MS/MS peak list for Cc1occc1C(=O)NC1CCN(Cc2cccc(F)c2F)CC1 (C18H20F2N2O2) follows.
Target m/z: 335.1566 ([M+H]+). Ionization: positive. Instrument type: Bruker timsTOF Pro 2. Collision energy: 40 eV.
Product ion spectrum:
109.0292(100);127.0363(80);210.1093(26);192.1028(7);156.0628(5);82.0652(2)
Collision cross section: 174.5
